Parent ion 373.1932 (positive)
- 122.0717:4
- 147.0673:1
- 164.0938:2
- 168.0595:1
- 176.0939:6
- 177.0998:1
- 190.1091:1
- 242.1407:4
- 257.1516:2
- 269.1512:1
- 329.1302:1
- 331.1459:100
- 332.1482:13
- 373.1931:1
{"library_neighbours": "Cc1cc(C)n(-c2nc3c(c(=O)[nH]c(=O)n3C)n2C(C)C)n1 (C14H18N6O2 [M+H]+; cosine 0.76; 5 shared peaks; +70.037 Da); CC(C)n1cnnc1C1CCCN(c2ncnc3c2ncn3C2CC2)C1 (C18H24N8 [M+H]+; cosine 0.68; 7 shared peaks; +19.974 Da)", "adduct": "[M+H]+", "formula": "C17H24N8S", "fragments": "331.1459 C14H19N8S+; 122.0717 C6H8N3+", "smiles": "Cc1nc(Sc2nnc(C3CCNCC3)n2C(C)C)c2cnn(C)c2n1", "instrument": "Bruker timsTOF Pro 2", "collision_energy": "40 eV"}
